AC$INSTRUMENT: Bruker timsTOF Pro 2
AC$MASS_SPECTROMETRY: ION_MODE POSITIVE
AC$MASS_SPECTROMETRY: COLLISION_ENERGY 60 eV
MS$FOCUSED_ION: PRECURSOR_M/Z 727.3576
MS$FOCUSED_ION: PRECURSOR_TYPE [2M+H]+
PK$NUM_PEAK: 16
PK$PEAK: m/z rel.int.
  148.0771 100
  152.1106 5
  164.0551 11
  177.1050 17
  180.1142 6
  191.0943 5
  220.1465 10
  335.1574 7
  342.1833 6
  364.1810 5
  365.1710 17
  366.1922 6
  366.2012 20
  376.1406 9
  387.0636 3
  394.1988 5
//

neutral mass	363.1747
formula	C22H22FN3O
smiles	CNC(=O)c1ccc(CN2CC=C(c3c[nH]c4cc(F)ccc34)CC2)cc1
